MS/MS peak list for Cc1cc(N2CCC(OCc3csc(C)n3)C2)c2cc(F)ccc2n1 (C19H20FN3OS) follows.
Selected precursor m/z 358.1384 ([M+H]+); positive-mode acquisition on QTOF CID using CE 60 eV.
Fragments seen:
189.0826:100 70.9951:44 112.0217:41 161.0626:31 229.1132:18 247.1235:17 201.0822:17 175.0792:16 188.0758:15 162.0709:13 169.0759:12 245.1080:10 186.0682:10 160.0557:9 187.0684:9 209.1067:9
